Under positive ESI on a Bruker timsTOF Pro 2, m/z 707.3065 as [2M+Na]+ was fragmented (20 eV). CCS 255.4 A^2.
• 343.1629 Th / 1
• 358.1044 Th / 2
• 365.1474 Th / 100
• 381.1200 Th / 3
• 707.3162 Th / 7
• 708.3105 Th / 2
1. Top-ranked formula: C19H22N2O4
2. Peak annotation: 365.1474 C19H22N2NaO4+
3. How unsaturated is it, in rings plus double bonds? 10
